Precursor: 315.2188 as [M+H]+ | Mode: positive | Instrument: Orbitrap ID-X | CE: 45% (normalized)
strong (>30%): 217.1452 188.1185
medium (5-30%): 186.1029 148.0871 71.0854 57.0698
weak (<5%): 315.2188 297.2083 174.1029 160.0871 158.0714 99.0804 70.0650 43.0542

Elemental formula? C18H26N4O. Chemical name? 1-(3-{3-ETHYL-3H-IMIDAZO[4,5-B]PYRIDIN-2-YL}PYRROLIDIN-1-YL)-3,3-DIMETHYLBUTAN-1-ONE. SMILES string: CCn1c(C2CCN(C(=O)CC(C)(C)C)C2)nc2cccnc21.
